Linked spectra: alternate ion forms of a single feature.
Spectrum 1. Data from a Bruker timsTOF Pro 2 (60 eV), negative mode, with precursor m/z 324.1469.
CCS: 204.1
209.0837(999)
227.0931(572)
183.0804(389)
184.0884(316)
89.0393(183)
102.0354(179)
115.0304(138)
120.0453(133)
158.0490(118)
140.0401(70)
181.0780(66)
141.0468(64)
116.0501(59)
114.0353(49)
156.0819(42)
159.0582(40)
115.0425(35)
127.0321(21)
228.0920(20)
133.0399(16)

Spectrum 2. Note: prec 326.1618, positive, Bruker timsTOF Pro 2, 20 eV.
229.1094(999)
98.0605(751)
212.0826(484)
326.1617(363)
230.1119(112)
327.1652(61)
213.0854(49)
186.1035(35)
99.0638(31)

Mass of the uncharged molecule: 325.1542 from 324.1469 as [M-H]-, 325.1545 from 326.1618 as [M+H]+.
{"formula": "C17H19N5O2", "fragments": "from the [M+H]+ precursor, 229.1094 C12H13N4O+; 212.0826 C12H10N3O+; 186.1035 C11H12N3+; 98.0605 C5H8NO+", "smiles": "CN1CC(NC(=O)c2ccc(-c3nc(C4CC4)n[nH]3)cc2)CC1=O", "name": "4-(3-cyclopropyl-1H-1,2,4-triazol-5-yl)-N-(1-methyl-5-oxopyrrolidin-3-yl)benzamide"}
